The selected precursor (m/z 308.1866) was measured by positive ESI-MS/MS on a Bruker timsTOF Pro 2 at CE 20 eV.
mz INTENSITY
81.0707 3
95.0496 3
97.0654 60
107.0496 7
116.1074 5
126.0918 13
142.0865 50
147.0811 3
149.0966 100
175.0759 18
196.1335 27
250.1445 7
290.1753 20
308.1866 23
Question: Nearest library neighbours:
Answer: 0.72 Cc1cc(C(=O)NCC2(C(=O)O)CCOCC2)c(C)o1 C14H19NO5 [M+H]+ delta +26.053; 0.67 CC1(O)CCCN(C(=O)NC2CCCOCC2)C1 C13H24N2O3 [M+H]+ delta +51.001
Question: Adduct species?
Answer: [M+H]+
Question: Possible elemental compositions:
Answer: C14H26FNO5 (-0.6 ppm), C10H25N7O2S (+0.9 ppm), C17H25NO4 (+3.1 ppm), C15H30FNS2 (-3.4 ppm), C15H27F2NOS (+3.8 ppm); 15 CHNOPSFCl formulas within 10 ppm
Question: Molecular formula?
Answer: C17H25NO4
Question: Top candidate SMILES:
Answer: CC(C)(O)C(Oc1ccccc1)C(=O)NCC1CCCOC1
